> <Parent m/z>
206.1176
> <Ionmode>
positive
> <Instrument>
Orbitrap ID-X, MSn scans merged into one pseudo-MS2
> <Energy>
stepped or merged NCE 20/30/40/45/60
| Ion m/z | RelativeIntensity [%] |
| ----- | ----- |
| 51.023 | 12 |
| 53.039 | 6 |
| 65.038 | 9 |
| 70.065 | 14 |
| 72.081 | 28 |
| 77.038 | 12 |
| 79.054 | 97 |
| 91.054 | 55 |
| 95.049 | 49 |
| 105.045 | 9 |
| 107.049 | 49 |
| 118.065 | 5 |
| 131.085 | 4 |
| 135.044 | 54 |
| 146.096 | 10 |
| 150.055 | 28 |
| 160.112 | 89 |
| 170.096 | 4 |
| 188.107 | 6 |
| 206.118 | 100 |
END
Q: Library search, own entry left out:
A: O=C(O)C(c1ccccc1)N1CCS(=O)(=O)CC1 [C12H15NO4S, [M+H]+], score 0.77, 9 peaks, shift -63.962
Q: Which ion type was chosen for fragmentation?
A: [M+H]+
Q: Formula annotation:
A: C12H15NO2
Q: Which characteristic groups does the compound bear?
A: carboxylic acid; tertiary amine; benzene ring; pyrrolidine
Q: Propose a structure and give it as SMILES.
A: O=C(O)C(c1ccccc1)N1CCCC1
